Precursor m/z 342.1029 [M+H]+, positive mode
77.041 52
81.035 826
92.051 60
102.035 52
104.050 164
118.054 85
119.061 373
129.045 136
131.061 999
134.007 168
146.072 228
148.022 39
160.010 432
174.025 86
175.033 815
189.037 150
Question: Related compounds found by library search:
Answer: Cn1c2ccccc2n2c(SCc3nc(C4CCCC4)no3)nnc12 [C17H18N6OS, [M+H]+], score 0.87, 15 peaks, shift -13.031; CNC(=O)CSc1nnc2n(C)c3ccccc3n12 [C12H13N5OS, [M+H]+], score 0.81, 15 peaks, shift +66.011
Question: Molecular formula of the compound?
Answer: C16H15N5O2S
Question: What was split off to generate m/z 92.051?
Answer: C10H10N4O2S
Question: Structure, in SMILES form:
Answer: Cn1c2ccccc2n2c(SCC(=O)NCc3ccco3)nnc12
Question: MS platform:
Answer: Bruker timsTOF Pro 2
Question: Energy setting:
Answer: 60 eV
Question: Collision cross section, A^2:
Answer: 181.6
